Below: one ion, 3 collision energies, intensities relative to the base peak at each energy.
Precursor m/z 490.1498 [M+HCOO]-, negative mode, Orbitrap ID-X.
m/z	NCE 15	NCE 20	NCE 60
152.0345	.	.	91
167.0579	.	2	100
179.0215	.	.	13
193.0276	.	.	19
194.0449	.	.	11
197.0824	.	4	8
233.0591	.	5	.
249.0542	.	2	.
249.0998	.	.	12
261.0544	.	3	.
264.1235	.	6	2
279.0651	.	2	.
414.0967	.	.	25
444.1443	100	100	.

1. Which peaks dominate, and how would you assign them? 444.1443 C21H23ClN5O4-, 414.0967 C19H17ClN5O4-
2. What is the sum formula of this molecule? C21H24ClN5O4
3. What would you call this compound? 1-{6-CHLORO-[1,2,4]TRIAZOLO[4,3-A]PYRIDIN-3-YL}-N-(3,4,5-TRIMETHOXYPHENYL)PIPERIDINE-3-CARBOXAMIDE
4. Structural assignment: c1(Cl)ccc2nnc(N3CCCC(C(=O)Nc4cc(OC)c(OC)c(OC)c4)C3)n2c1
